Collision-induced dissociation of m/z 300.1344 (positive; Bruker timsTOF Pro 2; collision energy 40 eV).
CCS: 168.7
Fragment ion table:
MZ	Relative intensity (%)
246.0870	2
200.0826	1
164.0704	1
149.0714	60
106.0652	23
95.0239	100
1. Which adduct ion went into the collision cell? [M+H]+
2. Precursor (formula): C16H18N3O3+
3. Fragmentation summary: 149.0714 C8H9N2O+; 106.0652 C7H8N+; 95.0239 C4H3N2O+
4. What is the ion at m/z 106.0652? C7H8N+
5. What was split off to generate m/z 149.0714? C8H9NO2
6. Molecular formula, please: C16H17N3O3
7. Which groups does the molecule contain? carboxylic acid; amide; benzene ring; pyrazole
8. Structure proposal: O=C(O)Cc1ccc(NC(=O)c2cnn(CC3CC3)c2)cc1
